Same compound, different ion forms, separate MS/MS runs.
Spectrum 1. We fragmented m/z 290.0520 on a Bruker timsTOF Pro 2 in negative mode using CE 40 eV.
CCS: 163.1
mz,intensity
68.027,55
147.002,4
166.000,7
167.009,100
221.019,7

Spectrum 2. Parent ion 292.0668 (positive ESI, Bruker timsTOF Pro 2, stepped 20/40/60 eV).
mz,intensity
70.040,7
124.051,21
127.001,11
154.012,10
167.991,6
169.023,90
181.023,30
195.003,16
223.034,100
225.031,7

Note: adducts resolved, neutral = 291.0593 from 290.0520 as [M-H]-; 291.0595 from 292.0668 as [M+H]+.
Which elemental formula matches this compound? C12H10FN5OS
Determine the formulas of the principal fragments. from the [M-H]- precursor, 221.019 C10H6FN2OS-, 167.009 C7H4FN2S-, 166.000 C7H3FN2S-, 147.002 C7H3N2S-, 68.027 C2H2N3-
Top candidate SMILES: O=C(CCn1cncn1)Nc1nc2ccc(F)cc2s1
